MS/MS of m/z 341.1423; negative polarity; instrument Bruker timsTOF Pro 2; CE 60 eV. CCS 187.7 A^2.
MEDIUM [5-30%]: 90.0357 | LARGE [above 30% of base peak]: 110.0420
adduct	[M-H]-
formula	C18H19FN4O2
smiles	O=C(CN1CCN(C(=O)c2ccccn2)CC1)Nc1ccc(F)cc1
